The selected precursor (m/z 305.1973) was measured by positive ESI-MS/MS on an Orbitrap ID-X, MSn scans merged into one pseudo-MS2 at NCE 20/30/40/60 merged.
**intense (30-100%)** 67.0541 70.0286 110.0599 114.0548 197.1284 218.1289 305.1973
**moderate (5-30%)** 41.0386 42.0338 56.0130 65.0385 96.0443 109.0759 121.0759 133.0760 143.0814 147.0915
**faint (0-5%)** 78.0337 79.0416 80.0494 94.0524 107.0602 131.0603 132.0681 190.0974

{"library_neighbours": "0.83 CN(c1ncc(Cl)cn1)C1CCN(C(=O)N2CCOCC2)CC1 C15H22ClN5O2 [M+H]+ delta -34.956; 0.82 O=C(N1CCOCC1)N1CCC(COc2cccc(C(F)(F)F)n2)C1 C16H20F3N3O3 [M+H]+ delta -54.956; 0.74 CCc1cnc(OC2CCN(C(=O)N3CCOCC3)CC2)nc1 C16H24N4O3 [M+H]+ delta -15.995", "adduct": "[M+H]+", "candidate_formulas": "C16H24N4O2 (+0.3 ppm), C9H24N10S (-1.9 ppm), C13H25FN4O3 (-3.4 ppm), C11H24F4N4O (+4.6 ppm), C15H28O6 (+4.7 ppm); 7 CHNOPSFCl formulas within 5 ppm", "formula": "C16H24N4O2", "smiles": "CN(c1ccccn1)C1CCN(C(=O)N2CCOCC2)CC1"}
